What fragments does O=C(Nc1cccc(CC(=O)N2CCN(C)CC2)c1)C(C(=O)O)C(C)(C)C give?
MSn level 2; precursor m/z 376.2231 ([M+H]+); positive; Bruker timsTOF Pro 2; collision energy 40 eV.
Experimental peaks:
99.092	102
101.108	999
106.066	99
132.045	56
146.061	38
174.056	101
191.118	80
192.067	37
202.050	128
204.139	288
234.161	190
248.128	49
258.160	47
289.191	215
314.222	101
332.233	35
